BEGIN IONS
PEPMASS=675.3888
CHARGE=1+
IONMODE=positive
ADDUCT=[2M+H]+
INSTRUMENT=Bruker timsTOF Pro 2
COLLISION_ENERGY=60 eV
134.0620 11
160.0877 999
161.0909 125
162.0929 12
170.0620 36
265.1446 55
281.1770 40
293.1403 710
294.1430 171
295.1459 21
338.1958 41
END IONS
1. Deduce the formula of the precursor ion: C38H47N10O2+
2. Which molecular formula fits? C19H23N5O
3. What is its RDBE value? 11
4. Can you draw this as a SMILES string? c1(NCc2cn3c(C)cc(C)nc3n2)ccc(C(=O)N(C)C)c(C)c1
